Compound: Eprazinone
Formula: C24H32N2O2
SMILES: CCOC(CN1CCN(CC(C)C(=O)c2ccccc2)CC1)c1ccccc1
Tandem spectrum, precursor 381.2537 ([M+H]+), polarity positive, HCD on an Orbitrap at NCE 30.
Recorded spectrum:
(70.0651, 2) C4H8N+
(97.0760, 53) C5H9N2+
(98.0838, 7) C5H10N2+
(99.0916, 4) C5H11N2+
(105.0334, 6) C7H5O+
(201.1385, 54) C13H17N2+
(203.1543, 3) C13H19N2+
(247.1803, 100) C15H23N2O+
(335.2111, 2) C22H27N2O+
